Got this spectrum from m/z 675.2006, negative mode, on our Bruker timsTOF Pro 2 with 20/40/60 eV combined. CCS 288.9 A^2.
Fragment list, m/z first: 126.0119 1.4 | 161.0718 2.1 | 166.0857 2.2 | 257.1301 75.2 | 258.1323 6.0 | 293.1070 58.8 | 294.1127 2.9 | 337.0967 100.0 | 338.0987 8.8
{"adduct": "[2M-H]-", "formula": "C16H19ClN2O4", "fragments": "337.0967 C16H18ClN2O4-, 293.1070 C15H18ClN2O2-", "rdbe": "8", "groups": "carboxylic acid; amide; benzene ring; aryl chloride", "smiles": "CC(NC(=O)C1CCCC1)C(=O)Nc1ccc(Cl)c(C(=O)O)c1"}
